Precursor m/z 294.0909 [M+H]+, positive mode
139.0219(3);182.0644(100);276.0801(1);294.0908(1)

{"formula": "C13H15N3O3S", "fragments": "182.0644 C9H12NOS+; 139.0219 C7H7OS+", "groups": "carboxylic acid; amide; thiophene; imidazole", "smiles": "CCc1ccsc1C(=O)NCCn1cnc(C(=O)O)c1", "instrument": "Bruker timsTOF Pro 2", "collision_energy": "20 eV", "ccs": "166.9"}
